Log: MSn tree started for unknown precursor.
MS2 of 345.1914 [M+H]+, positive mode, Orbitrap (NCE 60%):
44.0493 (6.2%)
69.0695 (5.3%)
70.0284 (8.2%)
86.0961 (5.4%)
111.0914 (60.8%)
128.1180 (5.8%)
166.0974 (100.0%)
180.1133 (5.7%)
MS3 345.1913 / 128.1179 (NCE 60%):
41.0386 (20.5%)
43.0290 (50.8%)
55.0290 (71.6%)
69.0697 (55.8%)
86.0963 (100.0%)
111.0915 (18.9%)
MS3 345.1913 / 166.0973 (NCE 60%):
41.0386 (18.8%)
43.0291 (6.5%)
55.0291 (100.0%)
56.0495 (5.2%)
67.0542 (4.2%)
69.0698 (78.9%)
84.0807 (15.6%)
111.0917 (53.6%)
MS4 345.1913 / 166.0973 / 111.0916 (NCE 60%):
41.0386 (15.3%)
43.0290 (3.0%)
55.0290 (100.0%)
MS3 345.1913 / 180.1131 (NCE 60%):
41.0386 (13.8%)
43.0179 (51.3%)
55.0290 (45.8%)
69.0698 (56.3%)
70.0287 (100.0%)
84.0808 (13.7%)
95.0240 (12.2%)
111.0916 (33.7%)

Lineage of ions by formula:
C18H25N4O3+, minus C12H11NO3 gives C6H14N3+
C18H25N4O3+, minus C10H13NO2 gives C8H12N3O+, minus C2HNO gives C6H11N2+
C18H25N4O3+, minus C9H11NO2 gives C9H14N3O+
- State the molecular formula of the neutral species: C18H24N4O3
- What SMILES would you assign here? CCOc1ccc(NC(=O)C2CC(=O)NC(N3CCCCC3)=N2)cc1
